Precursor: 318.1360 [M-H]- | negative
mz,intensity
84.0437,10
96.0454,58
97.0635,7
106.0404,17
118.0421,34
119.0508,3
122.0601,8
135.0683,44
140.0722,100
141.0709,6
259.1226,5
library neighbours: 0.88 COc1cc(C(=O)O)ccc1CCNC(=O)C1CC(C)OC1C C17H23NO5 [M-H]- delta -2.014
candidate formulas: C11H23F2NO7 (-3.1 ppm), C8H23FN5O5P (+3.7 ppm), C17H21NO5 (+4.1 ppm), C14H25NO5S (-6.5 ppm), C10H18FN7O4 (+8.9 ppm); 34 CHNOPSFCl formulas within 10 ppm
formula: C17H21NO5
smiles: COc1cc(C(=O)O)ccc1CCNC(=O)C1CC2CCC1O2
instrument: Bruker timsTOF Pro 2
collision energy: 60 eV
ccs: 194.9
